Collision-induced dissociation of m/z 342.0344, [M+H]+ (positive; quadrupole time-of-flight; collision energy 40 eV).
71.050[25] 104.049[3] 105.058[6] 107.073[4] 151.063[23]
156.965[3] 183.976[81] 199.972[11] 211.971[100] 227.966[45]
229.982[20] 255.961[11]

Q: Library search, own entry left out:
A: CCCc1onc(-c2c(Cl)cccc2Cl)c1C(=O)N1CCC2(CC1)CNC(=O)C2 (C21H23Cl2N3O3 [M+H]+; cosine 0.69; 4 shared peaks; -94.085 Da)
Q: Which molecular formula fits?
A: C14H16BrNO4
Q: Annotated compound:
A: 2-bromo-4-methyl-5-[2-(oxolan-2-yl)acetamido]benzoic acid
Q: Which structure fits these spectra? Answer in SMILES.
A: Cc1cc(Br)c(C(=O)O)cc1NC(=O)CC1CCCO1
